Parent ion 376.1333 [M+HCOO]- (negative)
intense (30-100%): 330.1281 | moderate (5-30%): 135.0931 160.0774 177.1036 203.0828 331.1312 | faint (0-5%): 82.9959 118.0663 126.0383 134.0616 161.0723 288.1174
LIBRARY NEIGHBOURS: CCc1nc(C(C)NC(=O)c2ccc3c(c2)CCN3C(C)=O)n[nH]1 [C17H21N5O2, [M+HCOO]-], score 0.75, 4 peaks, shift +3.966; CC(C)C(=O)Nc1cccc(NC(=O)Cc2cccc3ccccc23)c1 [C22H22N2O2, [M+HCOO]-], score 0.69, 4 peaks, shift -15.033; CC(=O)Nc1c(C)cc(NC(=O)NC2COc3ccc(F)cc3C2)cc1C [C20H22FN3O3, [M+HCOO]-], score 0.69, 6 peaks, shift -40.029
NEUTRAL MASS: 331.1354
CANDIDATE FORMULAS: C17H21N3O2S (-1.1 ppm), C11H27Cl2N5S (-4.0 ppm), C14H23Cl2N5 (+6.2 ppm), C9H26ClN7S2 (-8.7 ppm); 53 CHNOPSFCl formulas within 10 ppm
FORMULA: C17H21N3O2S
FRAGMENTS: 330.1281 C17H20N3O2S-; 177.1036 C10H13N2O-; 160.0774 C10H10NO-
NEUTRAL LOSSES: CH2O2 (formic acid from the adduct) to 330.1281
SMILES: CC(=O)Nc1cccc(C(C)NC(=O)NC(C)c2cccs2)c1
INSTRUMENT: Bruker timsTOF Pro 2
COLLISION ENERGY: 20/40/60 eV combined
CCS: 192.8
